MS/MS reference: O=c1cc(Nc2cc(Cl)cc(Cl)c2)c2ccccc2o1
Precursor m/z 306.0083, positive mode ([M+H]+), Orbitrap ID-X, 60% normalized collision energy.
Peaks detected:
# mass/charge,RelativeIntensity,assignment
91.0540,1.00,
159.9717,0.62,C6H4Cl2N+
187.9667,0.37,
183.9717,0.36,
243.0449,0.34,C14H10ClNO+
263.9983,0.28,
121.0283,0.28,
278.0146,0.27,C14H10Cl2NO+
306.0092,0.18,C15H10Cl2NO2+
211.9668,0.17,
208.0760,0.17,C14H10NO+
227.0504,0.17,C14H10ClN+
229.9775,0.14,
270.0327,0.11,C15H9ClNO2+
156.9607,0.11,
